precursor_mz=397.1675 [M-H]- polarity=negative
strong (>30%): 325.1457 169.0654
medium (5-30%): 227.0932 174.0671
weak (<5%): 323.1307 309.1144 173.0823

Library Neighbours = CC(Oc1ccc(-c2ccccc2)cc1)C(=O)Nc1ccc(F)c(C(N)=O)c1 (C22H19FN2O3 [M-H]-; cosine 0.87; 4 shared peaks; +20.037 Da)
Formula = C24H22N4O2
Groups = amide, benzene ring
Smiles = CC(Oc1ccc(-c2ccccc2)cc1)C(=O)Nc1cccc(-c2nncn2C)c1
Instrument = Bruker timsTOF Pro 2
Collision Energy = 40 eV
Ccs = 208.0
